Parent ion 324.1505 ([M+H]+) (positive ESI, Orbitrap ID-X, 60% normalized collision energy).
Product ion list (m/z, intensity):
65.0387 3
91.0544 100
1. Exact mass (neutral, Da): 323.1434
2. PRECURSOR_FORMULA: C19H19FN3O+
3. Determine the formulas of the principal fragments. 91.0544 C7H7+
4. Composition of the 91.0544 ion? C7H7+
5. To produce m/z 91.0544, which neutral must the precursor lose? C12H12FN3O
6. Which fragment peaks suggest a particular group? 91.0544 = benzyl/tropylium
7. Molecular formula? C19H18FN3O
8. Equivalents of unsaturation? 12
9. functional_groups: tertiary amine, benzene ring, pyrrolidine
10. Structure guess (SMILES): FC1(c2nc(-c3ccccc3)no2)CCN(Cc2ccccc2)C1
11. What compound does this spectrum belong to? 5-(1-benzyl-3-fluoropyrrolidin-3-yl)-3-phenyl-1,2,4-oxadiazole
